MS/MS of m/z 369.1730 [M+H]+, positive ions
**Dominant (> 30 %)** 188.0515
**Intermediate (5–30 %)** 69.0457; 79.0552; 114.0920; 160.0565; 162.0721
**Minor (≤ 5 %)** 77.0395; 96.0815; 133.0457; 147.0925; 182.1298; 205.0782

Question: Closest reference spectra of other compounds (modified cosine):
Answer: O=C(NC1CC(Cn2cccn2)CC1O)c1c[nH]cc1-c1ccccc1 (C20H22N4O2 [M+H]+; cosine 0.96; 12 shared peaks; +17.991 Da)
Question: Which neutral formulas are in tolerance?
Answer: C20H21FN4O2 (+2.4 ppm), C17H31ClFO3P (-7.1 ppm), C15H24N6O3S (+7.2 ppm); 72 CHNOPSFCl formulas within 10 ppm
Question: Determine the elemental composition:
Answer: C20H21FN4O2
Question: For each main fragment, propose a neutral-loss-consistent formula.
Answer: 188.0515 C11H7FNO+, 162.0721 C10H9FN+, 160.0565 C10H7FN+, 114.0920 C6H12NO+, 69.0457 C3H5N2+
Question: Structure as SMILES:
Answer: O=C(NC1CC(Cn2cccn2)CC1O)c1c[nH]cc1-c1ccccc1F
Question: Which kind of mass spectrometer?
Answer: Bruker timsTOF Pro 2
Question: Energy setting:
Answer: 40 eV
Question: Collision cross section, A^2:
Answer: 182.9
